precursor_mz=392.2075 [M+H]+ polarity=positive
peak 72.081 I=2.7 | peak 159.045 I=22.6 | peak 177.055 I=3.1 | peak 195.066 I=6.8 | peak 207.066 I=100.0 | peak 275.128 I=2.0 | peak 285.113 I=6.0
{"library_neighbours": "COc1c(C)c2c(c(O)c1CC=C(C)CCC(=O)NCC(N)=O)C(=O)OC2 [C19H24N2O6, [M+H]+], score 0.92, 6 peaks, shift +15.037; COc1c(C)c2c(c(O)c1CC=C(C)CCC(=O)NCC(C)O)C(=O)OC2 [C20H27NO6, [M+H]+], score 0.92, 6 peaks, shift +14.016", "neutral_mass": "391.1995", "formula": "C21H29NO6", "groups": "lactone, amide, phenol, alcohol, methoxy, benzene ring", "smiles": "COc1c(C)c2c(c(O)c1CC=C(C)CCC(=O)NCC(C)(C)O)C(=O)OC2", "instrument": "Bruker timsTOF Pro 2", "collision_energy": "40 eV", "ccs": "188.2"}
